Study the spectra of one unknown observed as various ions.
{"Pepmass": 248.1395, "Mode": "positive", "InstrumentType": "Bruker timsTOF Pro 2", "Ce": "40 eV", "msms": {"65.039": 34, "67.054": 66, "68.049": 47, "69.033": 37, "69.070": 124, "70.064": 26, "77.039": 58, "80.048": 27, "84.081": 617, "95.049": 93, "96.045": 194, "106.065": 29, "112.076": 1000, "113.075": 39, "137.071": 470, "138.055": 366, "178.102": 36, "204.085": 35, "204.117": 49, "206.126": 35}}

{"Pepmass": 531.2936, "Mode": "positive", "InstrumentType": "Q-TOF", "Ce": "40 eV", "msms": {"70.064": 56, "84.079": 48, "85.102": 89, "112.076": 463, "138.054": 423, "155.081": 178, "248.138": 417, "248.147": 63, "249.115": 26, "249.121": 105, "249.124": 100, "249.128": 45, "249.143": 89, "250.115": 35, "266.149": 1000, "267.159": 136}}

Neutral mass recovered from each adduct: 265.1428 from 248.1395 as [M+H-H2O]+, 265.1432 from 531.2936 as [2M+H]+.
Question: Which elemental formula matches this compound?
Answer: C13H19N3O3
Question: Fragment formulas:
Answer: from the [M+H-H2O]+ precursor, 138.055 C7H8NO2+, 137.071 C7H9N2O+, 112.076 C6H10NO+, 96.045 C5H6NO+, 84.081 C5H10N+
Question: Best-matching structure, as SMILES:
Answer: CCc1nc(C(=O)NC2CCC(=O)NC2C)c(C)o1
Question: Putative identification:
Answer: 2-ethyl-5-methyl-N-(2-methyl-6-oxopiperidin-3-yl)-1,3-oxazole-4-carboxamide
